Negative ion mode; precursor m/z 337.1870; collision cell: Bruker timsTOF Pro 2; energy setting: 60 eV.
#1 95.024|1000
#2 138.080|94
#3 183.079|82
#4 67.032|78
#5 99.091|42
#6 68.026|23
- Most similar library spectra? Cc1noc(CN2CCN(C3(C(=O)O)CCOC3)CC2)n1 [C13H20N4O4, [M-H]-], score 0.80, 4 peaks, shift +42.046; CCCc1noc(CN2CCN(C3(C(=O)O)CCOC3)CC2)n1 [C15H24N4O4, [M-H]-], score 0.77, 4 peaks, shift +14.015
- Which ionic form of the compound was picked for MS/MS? [M-H]-
- Deduce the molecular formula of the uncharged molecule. C16H26N4O4
- Major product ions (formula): 183.079 C8H11N2O3-, 138.080 C7H10N2O-, 99.091 C5H11N2-, 95.024 C4H3N2O-
- Structure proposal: CC(C)Cc1noc(CN2CCN(C3(C(=O)O)CCOC3)CC2)n1
